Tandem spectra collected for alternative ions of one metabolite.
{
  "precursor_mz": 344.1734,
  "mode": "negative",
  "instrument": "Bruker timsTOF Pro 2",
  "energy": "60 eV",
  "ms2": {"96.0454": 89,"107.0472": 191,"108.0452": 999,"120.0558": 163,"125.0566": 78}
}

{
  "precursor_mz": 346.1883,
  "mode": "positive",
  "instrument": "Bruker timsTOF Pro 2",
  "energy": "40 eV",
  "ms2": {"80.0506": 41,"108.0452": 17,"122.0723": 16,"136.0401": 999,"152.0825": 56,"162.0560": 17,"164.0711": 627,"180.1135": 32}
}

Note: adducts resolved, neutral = 345.1807 from 344.1734 as [M-H]-; 345.1810 from 346.1883 as [M+H]+.
Formula: C17H23N5O3
Fragments: from the [M-H]- precursor, 120.0558 C6H6N3-; 108.0452 C6H6NO-; 96.0454 C5H6NO-
Smiles: C(C)Oc1nccc(C)c1C(=O)N(C)CC1OCCC1c1ncn[nH]1
